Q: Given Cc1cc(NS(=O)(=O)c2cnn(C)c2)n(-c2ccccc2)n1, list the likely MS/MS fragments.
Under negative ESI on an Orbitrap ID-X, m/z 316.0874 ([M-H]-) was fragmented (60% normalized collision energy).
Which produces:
strong (>30%): 145.007 [C4H5N2O2S-] 81.045 [C4H5N2-]
medium (5-30%): 54.034
weak (<5%): 171.080 117.045
